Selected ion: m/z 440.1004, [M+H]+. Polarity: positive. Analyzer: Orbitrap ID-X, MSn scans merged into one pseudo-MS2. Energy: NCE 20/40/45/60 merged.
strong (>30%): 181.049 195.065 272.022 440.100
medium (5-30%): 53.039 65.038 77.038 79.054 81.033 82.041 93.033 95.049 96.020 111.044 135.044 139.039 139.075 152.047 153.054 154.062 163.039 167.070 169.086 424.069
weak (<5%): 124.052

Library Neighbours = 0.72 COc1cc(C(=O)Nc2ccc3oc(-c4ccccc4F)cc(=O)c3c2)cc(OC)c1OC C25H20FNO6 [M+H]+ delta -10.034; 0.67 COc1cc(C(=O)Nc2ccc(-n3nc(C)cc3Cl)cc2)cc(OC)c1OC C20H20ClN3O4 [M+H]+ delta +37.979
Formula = C22H18ClN3O5
Fragments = 272.022 C13H7ClN3O2+, 195.065 C10H11O4+, 181.049 C9H9O4+, 167.070 C9H11O3+, 135.044 C8H7O2+
Smiles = COc1cc(C(=O)Nc2ccc(Cl)c(-c3nc4ncccc4o3)c2)cc(OC)c1OC
